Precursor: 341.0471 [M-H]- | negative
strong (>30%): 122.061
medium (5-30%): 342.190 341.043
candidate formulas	C15H16Cl2N2O3 (+1.7 ppm), C21H11ClN2O (-4.7 ppm), C10H15F5O5S (-4.9 ppm), C13H14N2O7S (+6.4 ppm), C9H18F3O6PS (+8.8 ppm); 127 CHNOPSFCl formulas within 10 ppm
formula	C15H16Cl2N2O3
precursor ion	C15H15Cl2N2O3-
fragments	122.061 C7H8NO-
smiles	c1(N2CCC(N3CCC(C(=O)O)C3)C2=O)ccc(Cl)cc1Cl
instrument	Bruker timsTOF Pro 2
collision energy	20 eV
ccs	186.6
